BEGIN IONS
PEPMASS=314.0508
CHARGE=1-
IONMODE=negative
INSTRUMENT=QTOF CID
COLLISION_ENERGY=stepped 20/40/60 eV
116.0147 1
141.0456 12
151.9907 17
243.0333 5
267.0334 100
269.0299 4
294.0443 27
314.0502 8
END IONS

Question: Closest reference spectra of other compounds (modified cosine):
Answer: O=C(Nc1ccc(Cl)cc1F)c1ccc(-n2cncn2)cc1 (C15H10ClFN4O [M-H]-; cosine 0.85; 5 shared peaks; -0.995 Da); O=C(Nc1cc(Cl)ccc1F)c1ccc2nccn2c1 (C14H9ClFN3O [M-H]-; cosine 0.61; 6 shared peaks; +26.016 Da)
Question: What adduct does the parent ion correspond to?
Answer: [M-H]-
Question: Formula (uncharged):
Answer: C16H11ClFN3O
Question: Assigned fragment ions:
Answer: 294.0443 C16H9ClN3O-; 151.9907 C7H3ClNO-; 141.0456 C9H5N2-
Question: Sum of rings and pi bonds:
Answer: 12
Question: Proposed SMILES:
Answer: O=C(Nc1ccc(Cl)cc1F)c1ccc(-n2cccn2)cc1
